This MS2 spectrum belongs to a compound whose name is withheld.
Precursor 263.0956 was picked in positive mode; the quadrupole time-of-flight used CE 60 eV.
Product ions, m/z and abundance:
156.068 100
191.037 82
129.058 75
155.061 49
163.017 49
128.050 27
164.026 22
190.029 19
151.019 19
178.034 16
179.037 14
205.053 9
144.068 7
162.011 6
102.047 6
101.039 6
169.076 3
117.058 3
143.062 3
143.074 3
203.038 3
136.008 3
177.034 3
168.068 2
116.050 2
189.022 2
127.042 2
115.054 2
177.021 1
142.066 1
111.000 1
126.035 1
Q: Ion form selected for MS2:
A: [M+H]+
Q: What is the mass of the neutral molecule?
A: 262.0873
Q: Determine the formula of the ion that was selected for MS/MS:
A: C14H16ClN2O+
Q: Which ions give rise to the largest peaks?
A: 205.053 C11H10ClN2+, 191.037 C10H8ClN2+, 179.037 C9H8ClN2+, 164.026 C9H7ClN+, 156.068 C10H8N2+, 155.061 C10H7N2+, 129.058 C9H7N+, 128.050 C9H6N+
Q: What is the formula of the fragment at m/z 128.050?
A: C9H6N+
Q: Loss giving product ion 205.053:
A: C3H6O
Q: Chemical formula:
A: C14H15ClN2O
Q: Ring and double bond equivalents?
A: 8
Q: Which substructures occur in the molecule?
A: alcohol, aniline nitrogen, benzene ring, pyridine, piperidine, aryl chloride
Q: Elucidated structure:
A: OC1CCN(c2ccnc3cc(Cl)ccc23)CC1
